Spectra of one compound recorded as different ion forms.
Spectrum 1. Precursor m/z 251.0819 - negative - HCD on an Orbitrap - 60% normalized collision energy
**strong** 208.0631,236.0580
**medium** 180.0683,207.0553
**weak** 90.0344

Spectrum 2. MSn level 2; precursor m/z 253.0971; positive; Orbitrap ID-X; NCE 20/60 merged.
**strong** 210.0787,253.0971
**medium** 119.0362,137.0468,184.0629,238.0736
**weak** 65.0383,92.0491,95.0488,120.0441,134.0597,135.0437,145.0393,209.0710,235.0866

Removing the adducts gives 252.0892 from 251.0819 as [M-H]-, 252.0898 from 253.0971 as [M+H]+.
Q: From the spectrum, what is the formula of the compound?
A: C15H12N2O2
Q: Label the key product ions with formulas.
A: from the [M+H]+ precursor, 238.0736 C14H10N2O2+, 210.0787 C13H10N2O+
Q: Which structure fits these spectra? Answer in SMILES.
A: COc1cccc(-c2nc(=O)c3ccccc3[nH]2)c1
